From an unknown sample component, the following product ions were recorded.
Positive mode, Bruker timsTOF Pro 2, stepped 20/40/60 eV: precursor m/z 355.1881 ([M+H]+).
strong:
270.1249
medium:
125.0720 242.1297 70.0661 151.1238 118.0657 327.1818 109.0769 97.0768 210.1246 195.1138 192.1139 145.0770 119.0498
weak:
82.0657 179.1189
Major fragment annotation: 151.1238 C9H15N2+; 125.0720 C6H9N2O+; 118.0657 C8H8N+; 109.0769 C6H9N2+; 70.0661 C4H8N+
What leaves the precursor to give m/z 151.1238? C9H8N4O2
Predicted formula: C18H22N6O2
Unsaturation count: 11
Give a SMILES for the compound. c1cc(C)ccc1-c1nnn(CC(=O)N2CCCC2C(=O)NC2CC2)n1
